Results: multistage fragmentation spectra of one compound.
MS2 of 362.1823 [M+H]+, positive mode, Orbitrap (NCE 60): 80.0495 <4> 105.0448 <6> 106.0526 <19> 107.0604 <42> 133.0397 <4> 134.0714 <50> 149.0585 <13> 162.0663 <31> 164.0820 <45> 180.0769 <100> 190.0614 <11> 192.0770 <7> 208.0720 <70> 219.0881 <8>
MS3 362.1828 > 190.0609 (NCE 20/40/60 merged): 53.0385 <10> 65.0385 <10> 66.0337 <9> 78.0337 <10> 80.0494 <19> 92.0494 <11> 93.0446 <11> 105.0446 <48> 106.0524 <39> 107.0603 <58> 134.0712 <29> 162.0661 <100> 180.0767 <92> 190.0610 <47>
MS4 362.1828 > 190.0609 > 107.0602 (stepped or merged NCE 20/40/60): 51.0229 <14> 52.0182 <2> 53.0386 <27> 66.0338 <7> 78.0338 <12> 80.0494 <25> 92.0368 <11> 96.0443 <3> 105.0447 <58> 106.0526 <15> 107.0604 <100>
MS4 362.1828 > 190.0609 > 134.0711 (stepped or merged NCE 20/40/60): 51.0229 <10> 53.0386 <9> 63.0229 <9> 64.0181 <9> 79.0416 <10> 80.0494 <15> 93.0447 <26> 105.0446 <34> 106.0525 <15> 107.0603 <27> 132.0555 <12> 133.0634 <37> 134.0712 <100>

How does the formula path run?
C17H24N5O4+ -(C8H16N2O2)-> C9H8N3O2+ -(C3HNO2)-> C6H7N2+
C17H24N5O4+ -(C8H16N2O2)-> C9H8N3O2+ -(C2O2)-> C7H8N3+
{"formula": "C17H23N5O4", "smiles": "CCOC(=O)NC1CCN(C(=O)c2cc(C)nc3c2c(=O)[nH]n3C)CC1"}
